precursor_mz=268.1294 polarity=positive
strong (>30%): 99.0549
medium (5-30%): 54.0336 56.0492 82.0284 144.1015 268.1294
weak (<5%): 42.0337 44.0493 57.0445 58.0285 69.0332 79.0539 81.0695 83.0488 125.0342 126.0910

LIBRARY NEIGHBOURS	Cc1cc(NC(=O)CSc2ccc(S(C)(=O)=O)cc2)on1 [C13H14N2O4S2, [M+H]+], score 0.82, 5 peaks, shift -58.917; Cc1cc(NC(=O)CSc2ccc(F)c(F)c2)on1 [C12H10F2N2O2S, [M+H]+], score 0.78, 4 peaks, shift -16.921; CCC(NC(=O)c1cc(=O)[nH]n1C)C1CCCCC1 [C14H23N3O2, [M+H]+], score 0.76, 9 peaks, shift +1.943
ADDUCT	[M+H]+
FORMULA	C12H17N3O4
FRAGMENTS	144.1015 C7H14NO2+; 125.0342 C5H5N2O2+; 99.0549 C4H7N2O+; 82.0284 C4H4NO+; 69.0332 C4H5O+; 57.0445 C2H5N2+; 56.0492 C3H6N+; 54.0336 C3H4N+
RDBE	6
SMILES	C1OCC2OC(CNC(=O)Nc3cc(C)no3)CC12
INSTRUMENT	Orbitrap ID-X
COLLISION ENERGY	stepped or merged NCE 15/20/60
